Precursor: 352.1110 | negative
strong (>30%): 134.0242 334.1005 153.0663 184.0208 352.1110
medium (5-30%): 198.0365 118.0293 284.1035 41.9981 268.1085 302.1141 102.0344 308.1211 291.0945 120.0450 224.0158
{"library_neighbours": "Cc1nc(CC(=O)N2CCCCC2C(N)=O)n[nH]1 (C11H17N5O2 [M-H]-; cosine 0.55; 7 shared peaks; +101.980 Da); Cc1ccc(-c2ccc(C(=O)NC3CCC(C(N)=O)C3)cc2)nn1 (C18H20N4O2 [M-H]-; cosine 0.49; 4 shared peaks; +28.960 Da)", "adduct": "[M-H]-", "neutral_mass": "353.1187", "formula": "C16H17F2N3O4", "precursor_ion": "C16H16F2N3O4-", "fragments": "334.1005 C16H14F2N3O3-; 284.1035 C15H14N3O3-; 153.0663 C7H9N2O2-; 134.0242 C7H4NO2-; 118.0293 C7H4NO-", "neutral_losses": "H2O (water) to 334.1005", "smiles": "NC(=O)C1(NC(=O)CN2C(=O)C(F)(F)Oc3ccccc32)CCCC1", "instrument": "Orbitrap ID-X", "collision_energy": "stepped or merged NCE 20/30/60"}
